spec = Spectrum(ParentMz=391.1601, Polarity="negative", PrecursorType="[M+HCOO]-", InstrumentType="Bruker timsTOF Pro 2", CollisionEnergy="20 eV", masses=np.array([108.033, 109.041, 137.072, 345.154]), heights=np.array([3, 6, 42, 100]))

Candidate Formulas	C10H27FN6O2S2 (-0.6 ppm), C15H21F3N4O2 (+0.7 ppm), C19H29Cl2F (-3.3 ppm), C13H26F3N2O3P (-4.1 ppm); 57 CHNOPSFCl formulas within 10 ppm
Formula	C15H21F3N4O2
Neutral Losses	CH2O2 (formic acid from the adduct) to 345.154
Smiles	CCOc1ncccc1NC(=O)NCC1CCN(CC(F)(F)F)C1
